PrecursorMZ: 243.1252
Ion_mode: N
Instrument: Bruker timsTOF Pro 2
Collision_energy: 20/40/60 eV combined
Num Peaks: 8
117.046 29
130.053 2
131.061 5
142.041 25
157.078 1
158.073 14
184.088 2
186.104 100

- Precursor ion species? [M-H]-
- Product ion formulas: 186.104 C11H12N3-, 142.041 C8H4N3-, 117.046 C7H5N2-
- Determine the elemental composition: C13H16N4O
- Present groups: urea, benzene ring, pyrrolidine, imidazole
- Can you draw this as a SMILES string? c12ccccc1nc(C1CCCN1C(=O)NC)[nH]2
